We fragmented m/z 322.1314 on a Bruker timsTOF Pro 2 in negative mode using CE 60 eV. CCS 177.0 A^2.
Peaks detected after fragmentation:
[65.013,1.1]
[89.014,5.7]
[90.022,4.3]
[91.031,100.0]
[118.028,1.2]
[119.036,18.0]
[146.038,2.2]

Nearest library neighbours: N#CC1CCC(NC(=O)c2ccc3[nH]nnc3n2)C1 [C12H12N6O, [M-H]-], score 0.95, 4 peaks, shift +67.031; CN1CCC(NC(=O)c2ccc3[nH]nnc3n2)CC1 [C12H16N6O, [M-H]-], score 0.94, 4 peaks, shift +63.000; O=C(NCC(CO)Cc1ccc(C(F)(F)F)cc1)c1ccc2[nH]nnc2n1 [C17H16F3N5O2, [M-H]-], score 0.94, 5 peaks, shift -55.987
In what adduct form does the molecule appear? [M-H]-
Give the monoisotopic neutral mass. 323.1382
Formulas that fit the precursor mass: C14H26FNO2S2 (-0.7 ppm), C17H17N5O2 (+1.4 ppm), C10H22N5O5P (+8.7 ppm); 36 CHNOPSFCl formulas within 10 ppm
Elemental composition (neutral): C17H17N5O2
Proposed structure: c1cc(C(=O)NCC2CCC(c3ccccc3)O2)nc2nn[nH]c12
